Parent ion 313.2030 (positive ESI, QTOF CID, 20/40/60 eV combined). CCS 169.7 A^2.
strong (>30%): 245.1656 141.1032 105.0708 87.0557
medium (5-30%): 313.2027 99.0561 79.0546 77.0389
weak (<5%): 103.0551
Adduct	[M+H]+
Formula	C18H24N4O
Fragments	245.1656 C15H21N2O+, 141.1032 C7H13N2O+, 105.0708 C8H9+
Rdbe	9
Groups	urea, benzene ring, imidazole
Name	1-(cyclopropylmethyl)-3-[2-(1H-imidazol-1-yl)ethyl]-1-(1-phenylethyl)urea
Smiles	CC(c1ccccc1)N(CC1CC1)C(=O)NCCn1ccnc1
